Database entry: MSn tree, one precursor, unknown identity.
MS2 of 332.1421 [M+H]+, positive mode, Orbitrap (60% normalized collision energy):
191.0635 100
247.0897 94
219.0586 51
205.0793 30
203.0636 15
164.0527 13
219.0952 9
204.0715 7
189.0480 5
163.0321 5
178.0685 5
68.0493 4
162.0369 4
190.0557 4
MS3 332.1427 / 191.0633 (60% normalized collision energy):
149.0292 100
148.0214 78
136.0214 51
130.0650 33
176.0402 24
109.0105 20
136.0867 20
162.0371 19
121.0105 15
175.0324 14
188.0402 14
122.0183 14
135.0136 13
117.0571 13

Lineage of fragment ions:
C17H22N3O2S+, minus C7H11NO2 gives C10H11N2S+
1. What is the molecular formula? C17H21N3O2S
2. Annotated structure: CCc1cccc2sc(N3CCOC(C(=O)NC4CC4)C3)nc12
